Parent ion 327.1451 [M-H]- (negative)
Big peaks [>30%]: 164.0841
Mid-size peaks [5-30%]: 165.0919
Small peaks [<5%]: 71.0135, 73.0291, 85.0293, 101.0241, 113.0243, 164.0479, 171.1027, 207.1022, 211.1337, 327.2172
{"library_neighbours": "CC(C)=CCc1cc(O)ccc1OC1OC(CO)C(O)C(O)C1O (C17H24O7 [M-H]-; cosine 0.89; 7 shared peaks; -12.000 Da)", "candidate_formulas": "C11H21N8O2P (-0.4 ppm), C16H24O7 (+0.5 ppm), C13H25FO8 (-3.0 ppm), C16H28Cl2F2 (-3.8 ppm), C17H25FO3S (+4.7 ppm); 23 CHNOPSFCl formulas within 5 ppm", "formula": "C16H24O7", "neutral_losses": "C6H10O5 (an anhydrohexose) to 165.0919", "class": "Organic oxygen compounds > Organooxygen compounds > Carbohydrates and carbohydrate conjugates", "name": "Zataroside B", "smiles": "c1c(OC2OC(CO)C(O)C(O)C2O)c(C)cc(O)c1C(C)C", "instrument": "Orbitrap ID-X", "collision_energy": "NCE 30"}
